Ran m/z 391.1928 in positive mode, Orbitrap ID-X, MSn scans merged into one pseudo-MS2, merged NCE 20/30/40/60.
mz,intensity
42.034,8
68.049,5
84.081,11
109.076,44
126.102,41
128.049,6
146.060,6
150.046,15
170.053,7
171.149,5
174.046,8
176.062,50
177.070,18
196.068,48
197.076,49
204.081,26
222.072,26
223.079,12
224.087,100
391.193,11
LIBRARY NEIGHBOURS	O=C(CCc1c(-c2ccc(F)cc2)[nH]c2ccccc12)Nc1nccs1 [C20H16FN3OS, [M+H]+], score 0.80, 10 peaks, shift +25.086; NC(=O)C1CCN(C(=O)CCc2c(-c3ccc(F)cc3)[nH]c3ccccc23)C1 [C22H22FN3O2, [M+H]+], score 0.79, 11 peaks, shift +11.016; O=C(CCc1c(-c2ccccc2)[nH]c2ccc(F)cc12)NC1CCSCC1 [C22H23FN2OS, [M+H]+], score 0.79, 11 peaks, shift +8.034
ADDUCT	[M+H]+
FORMULA	C23H23FN4O
FRAGMENTS	224.087 C15H11FN+, 222.072 C15H9FN+, 204.081 C15H10N+, 126.102 C6H12N3+, 109.076 C6H9N2+
SMILES	Cn1cc(CCNC(=O)CCc2c(-c3ccccc3)[nH]c3ccc(F)cc23)cn1
NAME	3-(5-fluoro-2-phenyl-1H-indol-3-yl)-N-[2-(1-methyl-1H-pyrazol-4-yl)ethyl]propanamide
